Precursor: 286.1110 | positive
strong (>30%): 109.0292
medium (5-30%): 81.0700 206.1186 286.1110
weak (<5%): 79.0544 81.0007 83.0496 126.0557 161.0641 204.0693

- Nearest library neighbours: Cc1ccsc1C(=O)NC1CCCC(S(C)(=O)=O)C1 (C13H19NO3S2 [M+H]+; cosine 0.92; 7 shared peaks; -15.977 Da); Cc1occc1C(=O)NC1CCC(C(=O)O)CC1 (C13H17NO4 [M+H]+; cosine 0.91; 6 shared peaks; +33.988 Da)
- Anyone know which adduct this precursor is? [M+H]+
- Neutral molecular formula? C13H19NO4S
- Annotated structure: Cc1ccc(C(=O)NC2CCCCC2S(C)(=O)=O)o1
- Instrument: Bruker timsTOF Pro 2
- Collision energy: stepped 20/40/60 eV
- CCS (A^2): 160.3
